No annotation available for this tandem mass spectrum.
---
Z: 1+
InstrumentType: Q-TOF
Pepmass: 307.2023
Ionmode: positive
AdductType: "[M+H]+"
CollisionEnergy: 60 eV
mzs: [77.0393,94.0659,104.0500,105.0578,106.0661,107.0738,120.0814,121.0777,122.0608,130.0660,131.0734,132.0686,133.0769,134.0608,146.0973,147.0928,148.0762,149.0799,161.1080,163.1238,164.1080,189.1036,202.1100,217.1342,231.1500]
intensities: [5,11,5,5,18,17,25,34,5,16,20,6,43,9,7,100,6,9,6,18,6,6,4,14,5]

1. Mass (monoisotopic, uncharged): 306.1943
2. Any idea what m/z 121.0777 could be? C7H9N2+
3. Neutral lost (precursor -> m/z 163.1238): C7H12O3
4. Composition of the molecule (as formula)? C17H26N2O3
5. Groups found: ester, amide, methoxy, aniline nitrogen, benzene ring
6. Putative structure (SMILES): CCC(Nc1ccc(C)c(NC(=O)C(C)(C)C)c1)C(=O)OC
